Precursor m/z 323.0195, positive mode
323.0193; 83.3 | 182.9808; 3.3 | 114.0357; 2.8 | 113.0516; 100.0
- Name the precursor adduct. [M+H]+
- Neutral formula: C14H12BrFN2O
- SMILES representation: Cc1c(Br)cccc1CC(=O)Nc1ccncc1F
- Instrument: Bruker timsTOF Pro 2
- Energy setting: 20 eV
- CCS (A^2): 166.2
